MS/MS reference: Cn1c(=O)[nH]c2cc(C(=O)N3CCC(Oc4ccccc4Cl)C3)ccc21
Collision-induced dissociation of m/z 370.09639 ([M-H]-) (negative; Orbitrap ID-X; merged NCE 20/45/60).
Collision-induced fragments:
large [over 30%]: 126.99530 [C6H4ClO-]	146.04835	242.09306 [C13H12N3O2-]	370.09586 [C19H17ClN3O3-] | medium [5 to 30%]: 147.05617 [C8H7N2O-]	149.03535	202.06178 [C10H8N3O2-] | small [up to 5%]: 41.99819 [CNO-]	227.06985
